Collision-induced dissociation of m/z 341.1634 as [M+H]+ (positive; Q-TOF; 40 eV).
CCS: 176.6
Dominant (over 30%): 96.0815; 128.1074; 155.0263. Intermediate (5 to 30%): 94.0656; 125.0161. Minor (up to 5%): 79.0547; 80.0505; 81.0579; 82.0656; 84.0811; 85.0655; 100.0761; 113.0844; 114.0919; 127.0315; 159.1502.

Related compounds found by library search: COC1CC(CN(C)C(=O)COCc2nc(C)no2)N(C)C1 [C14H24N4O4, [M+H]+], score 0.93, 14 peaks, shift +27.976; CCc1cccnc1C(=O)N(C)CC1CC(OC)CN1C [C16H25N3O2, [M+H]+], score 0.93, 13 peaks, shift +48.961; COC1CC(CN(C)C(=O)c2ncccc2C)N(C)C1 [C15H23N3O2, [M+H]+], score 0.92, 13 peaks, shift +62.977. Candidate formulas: C16H17FN8 (+0.3 ppm), C9H25N8O2PS (+0.7 ppm), C17H25ClN2O3 (+2.2 ppm); 49 CHNOPSFCl formulas within 10 ppm. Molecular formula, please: C17H25ClN2O3. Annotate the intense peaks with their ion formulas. 155.0263 C8H8ClO+, 128.1074 C7H14NO+, 96.0815 C6H10N+. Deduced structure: C(C1CC(OC)CN1C)N(C)C(=O)Cc1cc(Cl)ccc1OC. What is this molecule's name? 2-(5-chloro-2-methoxyphenyl)-N-{[(2S,4S)-4-methoxy-1-methylpyrrolidin-2-yl]methyl}-N-methylacetamide.
